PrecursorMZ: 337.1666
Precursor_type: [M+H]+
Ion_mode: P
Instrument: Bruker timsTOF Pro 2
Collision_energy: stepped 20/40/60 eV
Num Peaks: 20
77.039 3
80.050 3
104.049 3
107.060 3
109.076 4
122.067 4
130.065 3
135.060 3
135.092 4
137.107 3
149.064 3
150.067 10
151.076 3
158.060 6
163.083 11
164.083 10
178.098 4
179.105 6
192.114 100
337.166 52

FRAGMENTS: 192.114 C10H14N3O+; 164.083 C8H10N3O+; 150.067 C7H8N3O+
FORMULA: C19H20N4O2
SMILES: CCn1nc2c(cc1=O)CN(Cc1cc(-c3ccccc3)no1)CC2
